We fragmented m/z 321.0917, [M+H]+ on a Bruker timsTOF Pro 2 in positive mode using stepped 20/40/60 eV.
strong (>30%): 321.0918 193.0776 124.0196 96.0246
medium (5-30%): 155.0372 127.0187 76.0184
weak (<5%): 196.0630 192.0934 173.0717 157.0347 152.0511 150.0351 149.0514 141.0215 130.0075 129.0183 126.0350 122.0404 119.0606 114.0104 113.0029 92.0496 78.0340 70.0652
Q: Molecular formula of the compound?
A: C15H14ClFN4O
Q: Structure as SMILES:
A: O=C(c1cncc(F)c1)N1CCN(c2ccncc2Cl)CC1
